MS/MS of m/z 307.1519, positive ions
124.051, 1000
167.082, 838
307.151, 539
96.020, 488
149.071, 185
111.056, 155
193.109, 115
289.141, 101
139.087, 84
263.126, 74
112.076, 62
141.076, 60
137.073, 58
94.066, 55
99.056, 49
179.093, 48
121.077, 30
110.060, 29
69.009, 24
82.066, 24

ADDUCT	[M+H]+
FORMULA	C13H18N6O3
SMILES	CCn1ncc(C(=O)NC2COCC2Oc2cnn(C)c2)n1
INSTRUMENT	Bruker timsTOF Pro 2
COLLISION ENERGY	stepped 20/40/60 eV
CCS	172.8
